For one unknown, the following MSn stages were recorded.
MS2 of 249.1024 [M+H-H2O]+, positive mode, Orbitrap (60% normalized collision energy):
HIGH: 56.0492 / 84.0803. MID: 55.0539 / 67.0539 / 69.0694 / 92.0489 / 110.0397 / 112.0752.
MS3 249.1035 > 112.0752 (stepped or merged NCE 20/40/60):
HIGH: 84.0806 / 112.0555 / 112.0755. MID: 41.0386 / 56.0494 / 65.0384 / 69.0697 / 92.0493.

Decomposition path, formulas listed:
C13H14FN2O2+ -(C7H4FNO)-> C6H10NO+
- Which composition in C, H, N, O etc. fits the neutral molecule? C13H15FN2O3
- Report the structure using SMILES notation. O=C(O)C1CCCN(C(=O)Nc2ccccc2F)C1
